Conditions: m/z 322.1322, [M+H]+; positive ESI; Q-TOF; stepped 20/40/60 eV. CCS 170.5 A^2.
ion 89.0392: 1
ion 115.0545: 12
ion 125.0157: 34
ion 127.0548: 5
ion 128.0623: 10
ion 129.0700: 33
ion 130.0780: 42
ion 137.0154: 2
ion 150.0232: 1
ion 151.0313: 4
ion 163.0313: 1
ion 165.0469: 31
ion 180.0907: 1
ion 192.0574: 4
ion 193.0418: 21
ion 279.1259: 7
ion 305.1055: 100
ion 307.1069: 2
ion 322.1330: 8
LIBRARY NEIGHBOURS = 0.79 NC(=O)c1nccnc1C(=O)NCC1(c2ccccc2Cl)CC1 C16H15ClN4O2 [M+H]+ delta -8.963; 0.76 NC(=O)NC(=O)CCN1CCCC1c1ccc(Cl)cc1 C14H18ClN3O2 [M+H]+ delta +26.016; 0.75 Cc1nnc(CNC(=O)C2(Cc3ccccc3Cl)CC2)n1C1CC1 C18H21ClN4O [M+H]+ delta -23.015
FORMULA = C16H20ClN3O2
FRAGMENTS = 305.1055 C16H18ClN2O2+; 165.0469 C10H10Cl+; 130.0780 C10H10+; 129.0700 C10H9+; 125.0157 C7H6Cl+
DIAGNOSTIC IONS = 125.0157 = chlorobenzyl
SMILES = O=C(NC1CCN(C(N)=O)C1)C1(Cc2ccccc2Cl)CC1
NAME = 3-{1-[(2-chlorophenyl)methyl]cyclopropaneamido}pyrrolidine-1-carboxamide
